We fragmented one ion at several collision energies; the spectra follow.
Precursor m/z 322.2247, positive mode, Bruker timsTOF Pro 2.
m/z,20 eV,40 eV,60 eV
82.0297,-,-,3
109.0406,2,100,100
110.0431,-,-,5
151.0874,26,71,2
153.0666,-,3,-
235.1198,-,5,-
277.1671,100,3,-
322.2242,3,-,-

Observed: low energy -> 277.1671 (C14H21N4O2+) base peak; high energy -> 109.0406 (C5H5N2O+) base peak.
1. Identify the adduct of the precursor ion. [M+H]+
2. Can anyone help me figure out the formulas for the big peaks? 277.1671 C14H21N4O2+; 151.0874 C8H11N2O+; 109.0406 C5H5N2O+
3. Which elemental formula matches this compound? C16H27N5O2
4. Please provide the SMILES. Cc1c(C(=O)N2CCCC(NC(=O)N(C)C)C2)cnn1C(C)C
